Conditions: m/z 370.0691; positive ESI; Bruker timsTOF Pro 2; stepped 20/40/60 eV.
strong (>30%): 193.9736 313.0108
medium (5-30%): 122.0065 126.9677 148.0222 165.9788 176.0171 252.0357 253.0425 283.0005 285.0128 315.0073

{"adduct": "[M+H]+", "precursor_ion": "C18H16N3O2S2+", "fragments": "313.0108 C15H9N2O2S2+, 283.0005 C14H7N2OS2+, 193.9736 C8H4NOS2+, 165.9788 C7H4NS2+", "formula": "C18H15N3O2S2", "groups": "amide; benzene ring; thiophene; thiazole", "smiles": "O=C(NC1CC1)c1cccc(NC(=O)c2csc(-c3cccs3)n2)c1"}
